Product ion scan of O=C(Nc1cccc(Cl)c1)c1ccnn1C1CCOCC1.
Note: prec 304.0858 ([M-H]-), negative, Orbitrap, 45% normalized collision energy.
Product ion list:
41.9982 38
67.0298 999
124.0766 88
220.0284 54
